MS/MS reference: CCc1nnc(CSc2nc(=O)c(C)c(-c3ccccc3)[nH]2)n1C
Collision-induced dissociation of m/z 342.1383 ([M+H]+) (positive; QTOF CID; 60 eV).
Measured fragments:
strong (>30%): 124.0877 70.0653
medium (5-30%): 308.1500 158.0609 156.0595 151.0982 149.0829 117.0708 115.0548 112.0879 69.0451
weak (<5%): 130.0662 122.0718 109.0645 97.0640
Collision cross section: 180.0
